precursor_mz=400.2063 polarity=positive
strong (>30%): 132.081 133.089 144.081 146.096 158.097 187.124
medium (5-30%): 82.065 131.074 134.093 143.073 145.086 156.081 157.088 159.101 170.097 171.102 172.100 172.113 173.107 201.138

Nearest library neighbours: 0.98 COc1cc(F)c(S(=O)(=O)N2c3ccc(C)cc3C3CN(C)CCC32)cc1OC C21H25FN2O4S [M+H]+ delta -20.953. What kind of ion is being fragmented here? [M+H]+. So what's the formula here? C22H29N3O2S. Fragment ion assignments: 187.124 C12H15N2+, 158.097 C11H12N+, 144.081 C10H10N+, 133.089 C9H11N+, 132.081 C9H10N+. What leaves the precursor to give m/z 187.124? C10H15NO2S. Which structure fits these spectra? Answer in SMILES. Cc1ccc2c(c1)C1CN(C)CCC1N2S(=O)(=O)c1ccc(C)c(N(C)C)c1. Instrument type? Bruker timsTOF Pro 2. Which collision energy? 60 eV. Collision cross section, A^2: 197.3.
